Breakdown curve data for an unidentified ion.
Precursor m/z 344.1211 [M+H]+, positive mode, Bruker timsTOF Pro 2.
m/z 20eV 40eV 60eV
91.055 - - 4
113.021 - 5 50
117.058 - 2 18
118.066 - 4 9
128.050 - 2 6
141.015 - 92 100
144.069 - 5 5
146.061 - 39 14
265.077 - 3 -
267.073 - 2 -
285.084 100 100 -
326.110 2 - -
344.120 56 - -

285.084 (C16H11F2N2O+) rules the low-energy spectrum, and 141.015 (C7H3F2O+) rules the high-energy one.
Determine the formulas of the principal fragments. 285.084 C16H11F2N2O+; 141.015 C7H3F2O+; 113.021 C6H3F2+. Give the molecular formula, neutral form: C18H15F2N3O2. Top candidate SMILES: CNC(=O)Cn1ccc2ccc(NC(=O)c3cccc(F)c3F)cc21.
